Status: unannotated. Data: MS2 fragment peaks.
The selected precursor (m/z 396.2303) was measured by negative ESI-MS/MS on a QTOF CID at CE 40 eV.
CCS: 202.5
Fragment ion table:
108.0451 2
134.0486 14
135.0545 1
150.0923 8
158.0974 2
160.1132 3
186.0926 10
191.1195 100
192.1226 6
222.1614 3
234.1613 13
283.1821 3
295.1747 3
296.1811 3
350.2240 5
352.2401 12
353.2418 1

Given [M-H]-, one obtains M = 396.2303 + 1.0073 = 397.2376 Da.
Q: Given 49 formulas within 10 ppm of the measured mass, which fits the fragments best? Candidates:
C20H32FN3O4 -0.3 ppm, 92%
C23H31N3O3 +2.6 ppm, 93%
C17H32N7O2P +5.2 ppm, 93%
Tie-break: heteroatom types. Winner C23H31N3O3 (+2.6 ppm, RDBE 10); runner-up C17H32N7O2P needs more element kinds.
Consistent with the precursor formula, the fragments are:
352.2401 C22H30N3O-, loss of carbon dioxide (CO2)
350.2240 C22H28N3O-, loss of formic acid (or H2O + CO) (CH2O2)
234.1613 C13H20N3O-, loss of C10H10O2
191.1195 C11H15N2O-, loss of C12H15NO2
186.0926 C12H12NO-, loss of C11H18N2O2
150.0923 C9H12NO-, loss of C14H18N2O2
134.0486 C7H6N2O-, loss of C16H24NO2
Each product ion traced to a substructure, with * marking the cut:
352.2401 *C1(c2ccccc2)CCN(C(=O)Cc2c(C)nn(CC(C)C)c2C)CC1
350.2240 *C1(c2ccccc2)CCN(C(=O)Cc2c(C)nn(CC(C)C)c2C)CC1
191.1195 *C(=O)Cc1c(C)nn(CC(C)C)c1C
134.0486 *C(=O)Cc1c(C)nn(*)c1C
Taken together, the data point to 1-{2-[3,5-dimethyl-1-(2-methylpropyl)-1H-pyrazol-4-yl]acetyl}-4-phenylpiperidine-4-carboxylic acid (C23H31N3O3; Cc1nn(CC(C)C)c(C)c1CC(=O)N1CCC(C(=O)O)(c2ccccc2)CC1).
